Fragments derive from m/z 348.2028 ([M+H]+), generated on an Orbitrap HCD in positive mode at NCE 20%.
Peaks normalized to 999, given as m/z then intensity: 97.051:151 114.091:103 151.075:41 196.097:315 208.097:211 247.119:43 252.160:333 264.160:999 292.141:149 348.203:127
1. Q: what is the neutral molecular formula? C17H25N5O3
2. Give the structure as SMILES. CCOc1cc(CNc2ncn[nH]2)ccc1OCC(=O)NC(C)(C)C
